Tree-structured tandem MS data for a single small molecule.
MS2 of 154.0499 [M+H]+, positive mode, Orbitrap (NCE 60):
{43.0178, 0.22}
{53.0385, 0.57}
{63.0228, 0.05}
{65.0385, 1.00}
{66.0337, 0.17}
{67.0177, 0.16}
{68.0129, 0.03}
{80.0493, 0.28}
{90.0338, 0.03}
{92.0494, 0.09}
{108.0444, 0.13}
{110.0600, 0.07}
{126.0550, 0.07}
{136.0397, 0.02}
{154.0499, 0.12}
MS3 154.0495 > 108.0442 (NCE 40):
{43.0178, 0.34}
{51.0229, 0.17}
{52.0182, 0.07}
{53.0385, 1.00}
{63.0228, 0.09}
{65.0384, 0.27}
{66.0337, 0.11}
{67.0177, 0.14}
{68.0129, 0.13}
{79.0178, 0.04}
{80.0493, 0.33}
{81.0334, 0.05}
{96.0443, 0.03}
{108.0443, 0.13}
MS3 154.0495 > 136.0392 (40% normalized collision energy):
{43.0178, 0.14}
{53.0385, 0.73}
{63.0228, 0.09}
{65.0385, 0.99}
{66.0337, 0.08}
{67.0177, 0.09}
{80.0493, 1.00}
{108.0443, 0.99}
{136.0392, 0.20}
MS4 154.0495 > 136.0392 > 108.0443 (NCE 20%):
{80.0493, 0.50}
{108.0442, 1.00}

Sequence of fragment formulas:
C7H8NO3+ -(CH2O2)-> C6H6NO+
C7H8NO3+ -(H2O)-> C7H6NO2+ -(CO)-> C6H6NO+
Formula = C7H7NO3
Smiles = Cc1cc(=O)[nH]cc1C(=O)O
